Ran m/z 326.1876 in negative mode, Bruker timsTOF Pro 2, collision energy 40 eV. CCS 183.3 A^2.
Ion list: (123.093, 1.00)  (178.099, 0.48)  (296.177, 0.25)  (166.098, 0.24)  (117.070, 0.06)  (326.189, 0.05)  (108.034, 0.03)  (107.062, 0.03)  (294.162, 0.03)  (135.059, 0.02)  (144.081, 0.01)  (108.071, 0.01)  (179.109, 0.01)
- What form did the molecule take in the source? [M-H]-
- Suggest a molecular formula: C19H25N3O2
- SMILES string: C(=O)(c1c[nH]nc1C(C)(C)C)N1CCC(CO)(c2ccccc2)C1
